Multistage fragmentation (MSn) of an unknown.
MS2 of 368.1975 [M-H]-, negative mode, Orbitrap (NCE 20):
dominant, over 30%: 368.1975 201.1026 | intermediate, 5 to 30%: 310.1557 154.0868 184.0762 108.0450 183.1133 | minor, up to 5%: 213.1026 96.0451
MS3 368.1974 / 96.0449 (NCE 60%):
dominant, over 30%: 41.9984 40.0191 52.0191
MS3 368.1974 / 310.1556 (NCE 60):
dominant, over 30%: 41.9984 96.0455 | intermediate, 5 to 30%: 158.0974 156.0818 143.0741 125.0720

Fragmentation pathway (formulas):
C21H26N3O3-, minus C16H20N2O2 gives C5H6NO-
C21H26N3O3-, minus C3H6O gives C18H20N3O2-
{"formula": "C21H27N3O3", "smiles": "CCc1cccc2c(CC(=O)N3CCC4(CC3)NC(=O)C(CC)O4)c[nH]c12"}
